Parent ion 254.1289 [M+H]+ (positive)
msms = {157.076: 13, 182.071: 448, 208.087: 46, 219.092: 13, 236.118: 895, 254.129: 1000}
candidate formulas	C15H15N3O (+0.4 ppm), C7H17ClFN7 (-0.7 ppm), C7H19N5O3S (+3.0 ppm), C12H16FN3O2 (-4.1 ppm)
formula	C15H15N3O
smiles	N#Cc1cc2ccccc2nc1N1CCC(O)CC1
instrument	Orbitrap ID-X
collision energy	20% (normalized)
